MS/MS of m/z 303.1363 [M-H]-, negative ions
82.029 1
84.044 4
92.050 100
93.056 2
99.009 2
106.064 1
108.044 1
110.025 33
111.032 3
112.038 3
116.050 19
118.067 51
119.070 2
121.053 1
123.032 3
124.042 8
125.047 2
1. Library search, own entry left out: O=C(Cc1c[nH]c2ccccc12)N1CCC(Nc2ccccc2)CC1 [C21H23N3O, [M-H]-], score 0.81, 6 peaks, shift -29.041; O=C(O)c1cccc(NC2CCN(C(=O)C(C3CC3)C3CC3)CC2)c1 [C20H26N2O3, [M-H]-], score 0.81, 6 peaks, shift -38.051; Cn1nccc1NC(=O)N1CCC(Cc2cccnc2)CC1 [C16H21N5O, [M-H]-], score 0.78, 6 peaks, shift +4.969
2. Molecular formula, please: C16H20N2O4
3. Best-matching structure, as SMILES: CN(C(=O)CCC(=O)O)C1CCCN(c2ccccc2)C1=O
4. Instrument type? Bruker timsTOF Pro 2
5. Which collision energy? 60 eV
6. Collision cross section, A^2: 174.9
